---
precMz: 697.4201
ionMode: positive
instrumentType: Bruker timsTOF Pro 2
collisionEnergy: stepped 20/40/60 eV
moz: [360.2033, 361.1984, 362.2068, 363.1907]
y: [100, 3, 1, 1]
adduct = [2M+Na]+
neutral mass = 337.2154
formula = C21H27N3O
